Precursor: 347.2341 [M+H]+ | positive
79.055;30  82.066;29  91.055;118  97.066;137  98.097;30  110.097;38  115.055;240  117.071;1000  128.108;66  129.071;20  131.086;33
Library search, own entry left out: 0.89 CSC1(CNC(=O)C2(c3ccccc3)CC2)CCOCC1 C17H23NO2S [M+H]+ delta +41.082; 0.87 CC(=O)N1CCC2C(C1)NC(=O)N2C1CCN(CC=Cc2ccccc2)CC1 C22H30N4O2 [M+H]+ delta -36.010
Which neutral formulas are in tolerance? C20H30N2O3 (+3.4 ppm), C17H31F5O (-7.7 ppm), C13H27FN8O2 (+7.9 ppm); 19 CHNOPSFCl formulas within 10 ppm
Neutral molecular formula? C20H30N2O3
List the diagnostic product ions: 91.055 = benzyl/tropylium
Which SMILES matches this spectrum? CC1CCCc2ccccc2C1NC(=O)N(C)CC1(O)CCOCC1
Instrument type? Bruker timsTOF Pro 2
CE: 60 eV
